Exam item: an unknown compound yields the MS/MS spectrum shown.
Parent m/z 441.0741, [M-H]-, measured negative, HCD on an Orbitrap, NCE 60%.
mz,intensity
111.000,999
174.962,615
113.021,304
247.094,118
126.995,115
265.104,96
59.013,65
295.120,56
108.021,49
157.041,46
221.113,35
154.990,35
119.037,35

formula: C21H21ClF2O4S
groups: carboxylic acid; benzene ring; aryl fluoride; aryl chloride
smiles: O=C(O)CCC1CCC(c2cc(F)ccc2F)(S(=O)(=O)c2ccc(Cl)cc2)CC1
